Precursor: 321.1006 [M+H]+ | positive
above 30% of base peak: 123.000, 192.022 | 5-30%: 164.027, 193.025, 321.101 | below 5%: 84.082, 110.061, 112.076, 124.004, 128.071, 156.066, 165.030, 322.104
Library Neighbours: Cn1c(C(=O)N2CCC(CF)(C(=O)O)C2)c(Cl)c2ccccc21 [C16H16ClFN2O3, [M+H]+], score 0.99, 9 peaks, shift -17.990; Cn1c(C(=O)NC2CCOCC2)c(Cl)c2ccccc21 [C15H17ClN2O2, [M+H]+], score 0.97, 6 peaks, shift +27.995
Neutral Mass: 320.0928
Formula: C16H17ClN2O3
Fragments: 192.022 C10H7ClNO+; 164.027 C9H7ClN+; 156.066 C7H10NO3+
Smiles: Cn1c(C(=O)N2CCC(C(=O)O)CC2)c(Cl)c2ccccc21
Name: 1-(3-chloro-1-methyl-1H-indole-2-carbonyl)piperidine-4-carboxylic acid
Instrument: Bruker timsTOF Pro 2
Collision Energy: stepped 20/40/60 eV
Ccs: 172.2
